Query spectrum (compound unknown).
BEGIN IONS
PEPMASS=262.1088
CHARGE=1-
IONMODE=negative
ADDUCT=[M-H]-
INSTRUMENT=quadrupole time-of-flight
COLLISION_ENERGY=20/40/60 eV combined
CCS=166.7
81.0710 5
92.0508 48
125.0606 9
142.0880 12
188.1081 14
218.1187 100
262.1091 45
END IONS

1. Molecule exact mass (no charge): 263.1158
2. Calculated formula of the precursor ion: C14H16NO4-
3. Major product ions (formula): 218.1187 C13H16NO2-, 188.1081 C12H14NO-, 142.0880 C7H12NO2-, 125.0606 C7H9O2-, 92.0508 C6H6N-, 81.0710 C6H9-
4. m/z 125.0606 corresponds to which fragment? C7H9O2-
5. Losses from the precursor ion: CO2 (carbon dioxide) to 218.1187
6. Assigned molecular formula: C14H17NO4
7. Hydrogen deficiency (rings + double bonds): 7
8. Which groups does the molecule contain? carboxylic acid, amide, benzene ring
9. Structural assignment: O=C(CCC1CCOC1)Nc1cccc(C(=O)O)c1
